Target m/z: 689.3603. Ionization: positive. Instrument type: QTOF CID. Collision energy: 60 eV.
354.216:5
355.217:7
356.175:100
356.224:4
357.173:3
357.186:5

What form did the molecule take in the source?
[2M+Na]+
What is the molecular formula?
C18H24FN3O2
